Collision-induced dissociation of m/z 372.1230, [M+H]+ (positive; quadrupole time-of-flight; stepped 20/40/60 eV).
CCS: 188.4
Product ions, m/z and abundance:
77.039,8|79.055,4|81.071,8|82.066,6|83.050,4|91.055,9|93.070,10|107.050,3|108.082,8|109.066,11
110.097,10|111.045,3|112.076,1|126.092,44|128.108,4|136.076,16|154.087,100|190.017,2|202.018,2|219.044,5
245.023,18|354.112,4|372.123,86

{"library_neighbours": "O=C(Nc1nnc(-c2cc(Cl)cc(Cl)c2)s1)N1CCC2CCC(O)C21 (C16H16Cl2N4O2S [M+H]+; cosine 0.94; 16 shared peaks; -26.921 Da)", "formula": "C18H18ClN5O2", "fragments": "245.023 C11H6ClN4O+; 154.087 C8H12NO2+; 136.076 C8H10NO+; 126.092 C7H12NO+; 109.066 C7H9O+", "smiles": "N#Cc1cc(Cl)ccc1-n1ccc(NC(=O)N2CCC3CCC(O)C32)n1"}
